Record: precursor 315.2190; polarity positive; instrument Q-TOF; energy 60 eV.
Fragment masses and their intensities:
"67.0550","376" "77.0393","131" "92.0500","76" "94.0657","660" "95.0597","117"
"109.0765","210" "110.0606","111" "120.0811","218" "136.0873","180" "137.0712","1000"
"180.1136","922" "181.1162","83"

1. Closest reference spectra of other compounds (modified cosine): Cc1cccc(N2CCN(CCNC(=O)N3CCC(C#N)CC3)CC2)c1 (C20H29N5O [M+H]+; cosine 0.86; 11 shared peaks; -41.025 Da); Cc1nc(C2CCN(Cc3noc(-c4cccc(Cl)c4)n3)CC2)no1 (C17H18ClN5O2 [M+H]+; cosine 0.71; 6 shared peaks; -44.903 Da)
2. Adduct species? [M+H]+
3. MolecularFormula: C18H26N4O
4. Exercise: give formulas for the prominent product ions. 180.1136 C9H14N3O+; 137.0712 C7H9N2O+; 120.0811 C8H10N+; 94.0657 C6H8N+; 67.0550 C5H7+
5. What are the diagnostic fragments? 77.0393 = phenyl
6. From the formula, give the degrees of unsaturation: 8
7. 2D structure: CCN(CCNC(=O)N1CCC(C#N)CC1)c1ccccc1C
